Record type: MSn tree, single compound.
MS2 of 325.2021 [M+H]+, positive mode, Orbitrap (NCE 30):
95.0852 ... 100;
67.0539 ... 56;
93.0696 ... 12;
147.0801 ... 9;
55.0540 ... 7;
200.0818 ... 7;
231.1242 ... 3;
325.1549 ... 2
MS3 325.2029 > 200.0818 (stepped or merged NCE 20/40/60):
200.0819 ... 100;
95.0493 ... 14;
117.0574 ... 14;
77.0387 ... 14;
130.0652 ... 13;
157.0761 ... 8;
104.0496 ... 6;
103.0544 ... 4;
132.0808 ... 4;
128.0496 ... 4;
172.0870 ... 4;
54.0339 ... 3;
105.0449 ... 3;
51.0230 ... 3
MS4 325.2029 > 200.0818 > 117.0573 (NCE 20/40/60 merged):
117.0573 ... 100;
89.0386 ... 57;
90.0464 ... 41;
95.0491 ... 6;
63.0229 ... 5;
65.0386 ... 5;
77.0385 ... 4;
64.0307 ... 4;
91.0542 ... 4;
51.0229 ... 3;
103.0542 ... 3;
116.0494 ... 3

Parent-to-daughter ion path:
C19H25N4O+ -(C8H15N)-> C11H10N3O+ -(C3H3N2O)-> C8H7N+
- Provide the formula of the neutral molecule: C19H24N4O
- Structure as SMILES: Cc1cn(-c2ccccc2)nc1NC(=O)N(C)C(C1CC1)C1CC1
